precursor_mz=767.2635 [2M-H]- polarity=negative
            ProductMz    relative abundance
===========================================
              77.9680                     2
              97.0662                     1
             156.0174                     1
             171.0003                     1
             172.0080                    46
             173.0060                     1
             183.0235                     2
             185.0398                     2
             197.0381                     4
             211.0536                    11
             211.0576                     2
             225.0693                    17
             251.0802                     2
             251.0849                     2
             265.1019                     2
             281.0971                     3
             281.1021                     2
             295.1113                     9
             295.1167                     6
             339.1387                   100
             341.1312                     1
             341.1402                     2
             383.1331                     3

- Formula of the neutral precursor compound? C17H24N2O6S
- Exercise: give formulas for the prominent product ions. 295.1113 C14H19N2O3S-, 225.0693 C10H13N2O2S-, 211.0536 C9H11N2O2S-, 197.0381 C8H9N2O2S-, 172.0080 C6H6NO3S-
- Output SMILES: CC1CC2(CCO1)CN(c1ccc(S(N)(=O)=O)cc1C(=O)O)CC(C)O2
- What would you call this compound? 2-{2,8-dimethyl-1,9-dioxa-4-azaspiro[5.5]undecan-4-yl}-5-sulfamoylbenzoic acid
- MS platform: Bruker timsTOF Pro 2
- Energy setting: 60 eV
- CCS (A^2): 259.3
